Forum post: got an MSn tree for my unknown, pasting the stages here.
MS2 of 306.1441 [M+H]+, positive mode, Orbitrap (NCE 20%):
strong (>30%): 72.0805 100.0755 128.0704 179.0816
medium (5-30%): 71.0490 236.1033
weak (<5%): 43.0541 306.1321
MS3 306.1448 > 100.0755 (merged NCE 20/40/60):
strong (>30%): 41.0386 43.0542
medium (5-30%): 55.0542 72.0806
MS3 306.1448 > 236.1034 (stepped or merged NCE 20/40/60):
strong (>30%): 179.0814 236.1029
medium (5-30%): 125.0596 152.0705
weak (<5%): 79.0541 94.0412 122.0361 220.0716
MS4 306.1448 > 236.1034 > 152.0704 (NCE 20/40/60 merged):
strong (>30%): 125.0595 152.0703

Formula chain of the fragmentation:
C15H20N3O4+ -(C10H10N2O3)-> C5H10NO+
C15H20N3O4+ -(C4H6O)-> C11H14N3O3+
- MolecularFormula: C15H19N3O4
- Please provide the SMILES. COc1ccc(-c2noc(CNC(=O)C(C)C)n2)cc1OC
